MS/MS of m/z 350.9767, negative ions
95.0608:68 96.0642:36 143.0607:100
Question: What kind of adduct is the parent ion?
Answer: [M-H]-
Question: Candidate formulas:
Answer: C15H10Cl2N2O2S (-0.1 ppm), C8H9ClF3N2O6P (+0.3 ppm), C13H6ClFN4O3S (+1.9 ppm), C16H11Cl2O3P (+4.8 ppm); 73 CHNOPSFCl formulas within 5 ppm
Question: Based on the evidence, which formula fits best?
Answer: C15H10Cl2N2O2S
Question: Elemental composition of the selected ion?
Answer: C15H9Cl2N2O2S-
Question: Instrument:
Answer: Orbitrap ID-X
Question: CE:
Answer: 60% (normalized)
